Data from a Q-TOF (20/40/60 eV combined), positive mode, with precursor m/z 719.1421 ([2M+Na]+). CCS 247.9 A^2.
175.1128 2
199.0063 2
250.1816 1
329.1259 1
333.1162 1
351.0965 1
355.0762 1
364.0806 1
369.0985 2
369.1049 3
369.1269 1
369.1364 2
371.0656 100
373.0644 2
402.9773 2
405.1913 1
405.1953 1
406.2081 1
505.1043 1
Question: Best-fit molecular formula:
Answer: C14H15F3N2O3S
Question: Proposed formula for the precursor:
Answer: C28H30F6N4NaO6S2+
